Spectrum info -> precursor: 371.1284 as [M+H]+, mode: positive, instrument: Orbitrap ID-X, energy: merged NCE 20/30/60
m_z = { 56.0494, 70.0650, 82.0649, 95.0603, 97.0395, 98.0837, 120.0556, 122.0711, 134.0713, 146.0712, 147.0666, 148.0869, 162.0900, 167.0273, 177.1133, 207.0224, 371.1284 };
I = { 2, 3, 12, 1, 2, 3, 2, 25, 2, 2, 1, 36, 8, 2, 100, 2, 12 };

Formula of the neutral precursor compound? C17H18N6O2S. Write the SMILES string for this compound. n1ccnc(N2CCN(CC(=O)Nc3nc(-c4ccco4)cs3)CC2)c1.
